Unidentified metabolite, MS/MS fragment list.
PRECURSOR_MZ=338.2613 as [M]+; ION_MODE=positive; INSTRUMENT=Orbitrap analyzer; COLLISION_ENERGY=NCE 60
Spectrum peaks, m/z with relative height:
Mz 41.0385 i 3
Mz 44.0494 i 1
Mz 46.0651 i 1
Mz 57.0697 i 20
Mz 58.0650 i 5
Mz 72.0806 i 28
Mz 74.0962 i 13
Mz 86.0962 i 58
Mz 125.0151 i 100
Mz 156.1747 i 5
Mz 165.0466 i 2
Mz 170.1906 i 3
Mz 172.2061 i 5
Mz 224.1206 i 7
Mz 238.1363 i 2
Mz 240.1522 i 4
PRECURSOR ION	C21H37ClN+
FRAGMENTS	125.0151 C7H6Cl+, 86.0962 C5H12N+, 72.0806 C4H10N+
DIAGNOSTIC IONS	125.0151 = chlorobenzyl, 57.0697 = butyl cation
FORMULA	C21H37ClN+
CLASS	Phenylbutylamines
GROUPS	quaternary ammonium; benzene ring; aryl chloride
SMILES	C(C)CCCCC[N+](CC)(CC)CCCCc1ccc(Cl)cc1
NAME	Clofilium
